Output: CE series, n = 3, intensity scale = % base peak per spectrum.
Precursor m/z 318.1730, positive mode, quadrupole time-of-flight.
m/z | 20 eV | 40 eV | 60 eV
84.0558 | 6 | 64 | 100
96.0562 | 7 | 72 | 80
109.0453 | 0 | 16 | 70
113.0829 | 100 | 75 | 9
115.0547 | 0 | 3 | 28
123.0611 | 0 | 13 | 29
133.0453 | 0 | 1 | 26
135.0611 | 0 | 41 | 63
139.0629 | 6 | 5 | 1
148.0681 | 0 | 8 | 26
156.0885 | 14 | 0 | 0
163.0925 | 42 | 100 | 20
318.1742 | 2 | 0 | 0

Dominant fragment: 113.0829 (C4H9N4+) at low energy, 84.0558 (C3H6N3+) at high energy.
Question: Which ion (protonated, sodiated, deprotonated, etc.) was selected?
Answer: [M+H]+
Question: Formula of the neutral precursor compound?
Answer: C16H20FN5O
Question: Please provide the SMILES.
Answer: CC1CCc2c(F)cccc2C1NC(=O)NCc1ncnn1C
